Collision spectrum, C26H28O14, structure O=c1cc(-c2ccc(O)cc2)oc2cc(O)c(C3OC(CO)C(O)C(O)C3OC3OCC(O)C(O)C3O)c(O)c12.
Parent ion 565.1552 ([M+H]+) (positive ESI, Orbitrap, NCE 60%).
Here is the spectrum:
strong (>30%): 283.0607 309.0765 313.0712
medium (5-30%): 73.0281 267.0655 281.0815 295.0606 323.0921
